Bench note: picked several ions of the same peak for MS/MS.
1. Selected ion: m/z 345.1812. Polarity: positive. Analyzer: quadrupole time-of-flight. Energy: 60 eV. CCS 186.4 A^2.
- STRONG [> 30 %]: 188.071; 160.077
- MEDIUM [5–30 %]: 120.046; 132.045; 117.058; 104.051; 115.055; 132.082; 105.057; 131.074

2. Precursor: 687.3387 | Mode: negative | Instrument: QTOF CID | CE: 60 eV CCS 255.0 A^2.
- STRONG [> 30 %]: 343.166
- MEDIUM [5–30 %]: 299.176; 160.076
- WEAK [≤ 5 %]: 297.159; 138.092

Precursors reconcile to 344.1739 from 345.1812 as [M+H]+; 344.1730 from 687.3387 as [2M-H]-.
- Deduce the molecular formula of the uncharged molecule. C19H24N2O4
- Give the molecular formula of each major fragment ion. from the [2M-H]- precursor, 343.166 C19H23N2O4-; 299.176 C18H23N2O2-; 297.159 C18H21N2O2-; 160.076 C10H10NO-
- What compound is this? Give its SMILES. c1cc(C(=O)N2CCCC(CCC(=O)O)C2)ccc1N1CCCC1=O
